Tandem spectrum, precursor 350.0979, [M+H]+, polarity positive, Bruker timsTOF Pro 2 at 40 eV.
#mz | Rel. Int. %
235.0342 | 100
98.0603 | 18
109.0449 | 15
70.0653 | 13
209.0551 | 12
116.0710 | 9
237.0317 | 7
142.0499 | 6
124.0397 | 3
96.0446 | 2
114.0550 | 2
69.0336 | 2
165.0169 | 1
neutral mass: 349.0896
precursor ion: C16H17FN3O3S+
fragments: 235.0342 C11H8FN2OS+, 209.0551 C10H10FN2S+, 109.0449 C7H6F+, 98.0603 C5H8NO+, 70.0653 C4H8N+
diagnostic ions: 109.0449 = fluorobenzyl; 70.0653 = pyrrolinium (proline/pyrrolidine immonium)
formula: C16H16FN3O3S
rdbe: 10
groups: carboxylic acid, urea, benzene ring, pyrrolidine, thiazole, aryl fluoride
smiles: c1(Cc2ccccc2F)cnc(NC(=O)N2CCC(C(=O)O)C2)s1
name: 1-({5-[(2-fluorophenyl)methyl]-1,3-thiazol-2-yl}carbamoyl)pyrrolidine-3-carboxylic acid
